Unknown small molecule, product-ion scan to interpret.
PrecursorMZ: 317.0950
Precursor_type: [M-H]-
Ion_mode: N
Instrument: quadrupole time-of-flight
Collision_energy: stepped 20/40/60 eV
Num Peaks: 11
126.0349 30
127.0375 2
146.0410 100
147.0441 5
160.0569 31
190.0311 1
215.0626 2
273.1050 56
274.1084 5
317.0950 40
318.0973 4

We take [M-H]-, so the intact neutral weighs 317.0950 + 1.0073 = 318.1023 Da.
Of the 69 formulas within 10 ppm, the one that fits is C16H15FN2O4 (+2.2 ppm, RDBE 10).
Major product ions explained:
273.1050 C15H14FN2O2-, loss of carbon dioxide (CO2)
146.0410 C9H5FN-, loss of C7H9NO4
126.0349 C9H4N-, loss of C7H10FNO4
Annotated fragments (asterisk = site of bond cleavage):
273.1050 *CC1COCCN1C(=O)c1cc(F)cc2cccnc12
146.0410 *c1cc(F)cc2cccnc12
126.0349 *c1cc(*)c2ncccc2c1
What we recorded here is 2-[4-(6-fluoroquinoline-8-carbonyl)morpholin-3-yl]acetic acid, with formula C16H15FN2O4 and SMILES O=C(O)CC1COCCN1C(=O)c1cc(F)cc2cccnc12.
No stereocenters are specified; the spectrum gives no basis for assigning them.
